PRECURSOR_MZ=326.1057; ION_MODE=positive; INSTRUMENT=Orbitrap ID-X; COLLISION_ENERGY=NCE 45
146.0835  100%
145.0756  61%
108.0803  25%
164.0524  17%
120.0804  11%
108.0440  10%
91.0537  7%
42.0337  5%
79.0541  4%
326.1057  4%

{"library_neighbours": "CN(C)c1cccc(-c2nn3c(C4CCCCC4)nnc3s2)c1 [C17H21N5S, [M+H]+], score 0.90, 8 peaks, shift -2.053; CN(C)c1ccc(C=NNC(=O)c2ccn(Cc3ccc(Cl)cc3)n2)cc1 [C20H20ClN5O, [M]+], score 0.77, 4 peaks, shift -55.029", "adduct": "[M+H]+", "candidate_formulas": "C14H17FN3O3P (-2.3 ppm), C9H20N5O4PS (+3.3 ppm), C16H15N5OS (-4.0 ppm); 29 CHNOPSFCl formulas within 5 ppm", "formula": "C16H15N5OS", "smiles": "Cc1occc1-c1nnc2sc(-c3cccc(N(C)C)c3)nn12"}
